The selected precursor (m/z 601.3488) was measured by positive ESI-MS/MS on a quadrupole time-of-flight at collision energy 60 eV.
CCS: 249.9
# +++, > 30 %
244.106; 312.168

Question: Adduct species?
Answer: [2M+Na]+
Question: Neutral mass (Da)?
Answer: 289.1790
Question: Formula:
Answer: C16H23N3O2
Question: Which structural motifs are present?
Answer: amide
Question: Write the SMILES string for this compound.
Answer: O=C(CCc1nnc(C2CCCC2)o1)N1CCC12CCC2
